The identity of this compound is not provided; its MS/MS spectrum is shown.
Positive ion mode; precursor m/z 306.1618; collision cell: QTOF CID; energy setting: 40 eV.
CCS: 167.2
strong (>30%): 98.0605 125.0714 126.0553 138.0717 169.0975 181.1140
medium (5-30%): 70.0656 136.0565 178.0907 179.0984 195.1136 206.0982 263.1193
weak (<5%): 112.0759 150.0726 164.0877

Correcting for [M+H]+, the parent compound comes out at 306.1618 - 1.0073 = 305.1545 Da.
10 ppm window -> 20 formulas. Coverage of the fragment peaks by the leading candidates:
C16H20FN3O2 +1.9 ppm, 99%
C13H21F2N3O3 -1.9 ppm, 85%
C9H17F2N9O +6.9 ppm, 80%
C11H23N5O3S +7.7 ppm, 92%
C13H24FN3O2S -9.2 ppm, 84%
Scoring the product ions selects C16H20FN3O2 (mass error +1.9 ppm, RDBE 8).
Here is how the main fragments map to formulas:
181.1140 C10H14FN2+, loss of C6H7NO2
169.0975 C8H13N2O2+, loss of C8H8FN
138.0717 C8H9FN+, loss of C8H12N2O2
125.0714 C6H9N2O+, loss of C10H12FNO
98.0605 C5H8NO+, loss of C11H13FN2O
Annotation: N1(c2ccc(F)cc2)CCN(C(=O)C2CCN(C)C2=O)CC1, C16H20FN3O2
